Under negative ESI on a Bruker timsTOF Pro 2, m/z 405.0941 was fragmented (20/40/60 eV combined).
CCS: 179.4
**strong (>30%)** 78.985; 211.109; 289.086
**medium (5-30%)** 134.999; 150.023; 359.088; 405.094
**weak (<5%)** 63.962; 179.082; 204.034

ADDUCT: [M+HCOO]-
FORMULA: C12H19F3N2O5S
GROUPS: amide; alcohol; methoxy; sulfonamide; pyrrolidine; trifluoromethyl
NAME: 1-[(2R,4S)-1-methanesulfonyl-4-methoxypyrrolidine-2-carbonyl]-3-(trifluoromethyl)pyrrolidin-3-ol
SMILES: COC1CC(C(=O)N2CCC(O)(C(F)(F)F)C2)N(S(C)(=O)=O)C1
